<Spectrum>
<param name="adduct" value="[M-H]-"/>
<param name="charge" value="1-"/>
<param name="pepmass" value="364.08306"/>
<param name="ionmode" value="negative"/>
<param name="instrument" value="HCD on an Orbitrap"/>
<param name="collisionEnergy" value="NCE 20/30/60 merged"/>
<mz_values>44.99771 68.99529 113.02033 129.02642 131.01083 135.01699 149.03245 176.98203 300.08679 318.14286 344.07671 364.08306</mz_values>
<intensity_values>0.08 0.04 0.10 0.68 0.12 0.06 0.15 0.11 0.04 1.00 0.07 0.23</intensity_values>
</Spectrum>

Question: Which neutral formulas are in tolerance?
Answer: C12H23Cl2F2N3OS (-1.0 ppm), C15H18F3NO4S (-1.4 ppm), C14H16N5O5P (+3.9 ppm); 58 CHNOPSFCl formulas within 5 ppm
Question: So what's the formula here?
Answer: C15H18F3NO4S
Question: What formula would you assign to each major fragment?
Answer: 344.07671 C15H16F2NO4S-; 300.08679 C14H16F2NO2S-; 131.01083 C6H2F3-; 113.02033 C6H3F2-; 44.99771 CHO2-
Question: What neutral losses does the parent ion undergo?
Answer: FH (hydrogen fluoride) to 344.07671
Question: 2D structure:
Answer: CC(CC(=O)O)C1CCCN(S(=O)(=O)c2ccc(F)c(F)c2F)C1
